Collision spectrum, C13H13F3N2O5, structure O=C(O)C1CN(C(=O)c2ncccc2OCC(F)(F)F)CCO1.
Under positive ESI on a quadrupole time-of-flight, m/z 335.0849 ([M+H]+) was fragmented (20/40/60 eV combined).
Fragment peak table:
# > 30 %
176.033 [C7H5F3NO+] 204.027 [C8H5F3NO2+] 335.085 [C13H14F3N2O5+]
# 5–30 %
84.026 86.061 [C4H8NO+] 96.026 156.026 289.080 [C12H12F3N2O3+]
Collision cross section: 165.1
